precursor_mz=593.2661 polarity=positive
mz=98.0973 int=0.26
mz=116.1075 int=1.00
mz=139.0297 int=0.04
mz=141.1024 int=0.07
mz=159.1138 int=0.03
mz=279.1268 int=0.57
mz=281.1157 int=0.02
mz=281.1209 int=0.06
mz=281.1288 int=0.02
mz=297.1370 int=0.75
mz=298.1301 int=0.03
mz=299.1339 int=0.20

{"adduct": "[2M+H]+", "formula": "C15H21ClN2O2", "fragments": "297.1370 C15H22ClN2O2+; 279.1268 C15H20ClN2O+; 141.1024 C7H13N2O+; 116.1075 C6H14NO+; 98.0973 C6H12N+", "smiles": "CC(NC(=O)NCC1CCCC1O)c1ccccc1Cl", "instrument": "Bruker timsTOF Pro 2", "collision_energy": "40 eV", "ccs": "241.0"}
